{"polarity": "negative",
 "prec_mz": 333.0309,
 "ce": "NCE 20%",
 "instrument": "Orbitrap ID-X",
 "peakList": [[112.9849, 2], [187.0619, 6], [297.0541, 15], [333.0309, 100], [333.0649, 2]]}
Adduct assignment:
[M-H]-
Possible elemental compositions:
C15H11ClF4O2 (-0.6 ppm), C8H13F2N2O8P (+1.3 ppm), C9H17F2N2O3PS2 (-1.4 ppm), C15H12Cl2N4O (-1.9 ppm), C11H7FN8O2S (-4.5 ppm); 60 CHNOPSFCl formulas within 5 ppm
Which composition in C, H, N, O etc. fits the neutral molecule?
C15H12Cl2N4O
Major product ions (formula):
297.0541 C15H10ClN4O-, 187.0619 C9H7N4O-
Which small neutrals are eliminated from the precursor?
ClH (hydrogen chloride) to 297.0541
Assigned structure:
O=C1CCCC2=C1C(c1ccc(Cl)cc1Cl)n1ncnc1N2
